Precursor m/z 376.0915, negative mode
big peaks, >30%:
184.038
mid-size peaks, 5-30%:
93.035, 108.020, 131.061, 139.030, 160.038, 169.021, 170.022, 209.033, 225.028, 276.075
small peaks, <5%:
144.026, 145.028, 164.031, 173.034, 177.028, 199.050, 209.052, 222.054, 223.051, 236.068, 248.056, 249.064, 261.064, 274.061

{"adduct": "[M-H]-", "formula": "C18H14F3N3O3", "precursor_ion": "C18H13F3N3O3-", "fragments": "276.075 C14H9F3N3-; 209.033 C10H4F3N2-; 93.035 C6H5O-", "smiles": "O=C(Nc1cnn(-c2cccc(C(F)(F)F)c2)c1)c1occ2c1CCOC2", "instrument": "Bruker timsTOF Pro 2", "collision_energy": "60 eV", "ccs": "191.2"}
